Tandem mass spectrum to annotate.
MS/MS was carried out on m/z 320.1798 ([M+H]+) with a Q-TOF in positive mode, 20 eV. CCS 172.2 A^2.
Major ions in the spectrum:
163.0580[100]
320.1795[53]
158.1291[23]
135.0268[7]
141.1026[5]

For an [M+H]+ ion, the uncharged species has mass 320.1798 - 1.0073 = 319.1725 Da.
Considering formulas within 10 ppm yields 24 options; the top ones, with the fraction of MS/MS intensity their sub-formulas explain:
C17H25N3OS +2.2 ppm, 100%
C13H25N3O6 -5.7 ppm, 21%
C10H22FN9S +7.0 ppm, 79%
C14H21N7O2 -9.9 ppm, 21%
best_formula=C17H25N3OS ppm_error=+2.2 rdbe=7
Identify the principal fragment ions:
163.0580 C10H11S+, loss of C7H15N3O
158.1291 C7H16N3O+, loss of C10H10S
141.1026 C7H13N2O+, loss of C10H13NS
135.0268 C8H7S+, loss of C9H19N3O
Annotated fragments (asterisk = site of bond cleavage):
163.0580 *C1CCCSc2ccccc21
158.1291 *NC1CCN(CC(N)=O)CC1
141.1026 *C1CCN(CC(N)=O)CC1
135.0268 *CCSc1ccccc1*
We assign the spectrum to 2-{4-[(2,3,4,5-tetrahydro-1-benzothiepin-5-yl)amino]piperidin-1-yl}acetamide, formula C17H25N3OS, SMILES NC(=O)CN1CCC(NC2CCCSc3ccccc32)CC1.
Some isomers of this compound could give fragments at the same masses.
